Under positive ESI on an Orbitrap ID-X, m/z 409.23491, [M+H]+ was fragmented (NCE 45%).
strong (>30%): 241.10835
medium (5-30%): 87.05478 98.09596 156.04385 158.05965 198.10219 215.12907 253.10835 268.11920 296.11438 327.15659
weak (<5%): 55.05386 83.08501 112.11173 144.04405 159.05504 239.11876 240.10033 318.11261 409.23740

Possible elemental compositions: C22H28N6O2 (+0.6 ppm), C17H29ClN10 (+2.7 ppm), C21H32F4O3 (-2.8 ppm), C21H32N2O6 (+3.9 ppm), C18H36N2O6S (-4.3 ppm); 37 CHNOPSFCl formulas within 5 ppm. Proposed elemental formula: C22H28N6O2. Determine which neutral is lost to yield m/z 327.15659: C6H10. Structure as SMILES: Cc1cc2nn(CC(=O)N(C)C3CCCCC3)c(=O)n2c(Nc2ccccc2C)n1.
